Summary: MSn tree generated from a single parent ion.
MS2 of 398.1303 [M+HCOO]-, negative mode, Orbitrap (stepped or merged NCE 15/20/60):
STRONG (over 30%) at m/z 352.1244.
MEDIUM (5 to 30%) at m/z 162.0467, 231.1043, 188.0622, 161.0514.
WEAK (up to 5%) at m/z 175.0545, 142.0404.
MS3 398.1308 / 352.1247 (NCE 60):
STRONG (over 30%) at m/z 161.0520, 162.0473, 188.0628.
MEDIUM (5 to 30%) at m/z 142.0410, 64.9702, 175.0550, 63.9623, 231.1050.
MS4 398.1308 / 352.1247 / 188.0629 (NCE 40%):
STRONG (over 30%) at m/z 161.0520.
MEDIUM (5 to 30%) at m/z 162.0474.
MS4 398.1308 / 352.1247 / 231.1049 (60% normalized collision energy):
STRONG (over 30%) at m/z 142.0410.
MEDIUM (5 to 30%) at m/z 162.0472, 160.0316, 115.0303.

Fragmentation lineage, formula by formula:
C16H21FN5O4S-, minus CH2O2 gives C15H19FN5O2S-, minus C5H12N2O2S gives C10H7FN3-
C16H21FN5O4S-, minus CH2O2 gives C15H19FN5O2S-, minus C3H7NO2S gives C12H12FN4-
1. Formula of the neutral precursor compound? C15H20FN5O2S
2. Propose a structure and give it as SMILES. CC(C)NS(=O)(=O)N1CCN(c2ncnc3c(F)cccc23)CC1
